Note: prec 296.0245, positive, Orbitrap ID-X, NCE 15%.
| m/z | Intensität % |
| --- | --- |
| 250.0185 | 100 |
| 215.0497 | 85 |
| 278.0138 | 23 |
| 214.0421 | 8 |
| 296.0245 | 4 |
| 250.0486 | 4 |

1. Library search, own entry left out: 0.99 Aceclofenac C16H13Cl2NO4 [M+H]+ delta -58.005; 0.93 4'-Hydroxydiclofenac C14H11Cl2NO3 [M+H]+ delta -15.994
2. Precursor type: [M+H]+
3. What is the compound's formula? C14H11Cl2NO2
4. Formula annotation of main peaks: 278.0138 C14H10Cl2NO+; 250.0185 C13H10Cl2N+; 215.0497 C13H10ClN+
5. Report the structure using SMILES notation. O=C(O)Cc1ccccc1Nc1c(Cl)cccc1Cl
6. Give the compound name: diclofenac
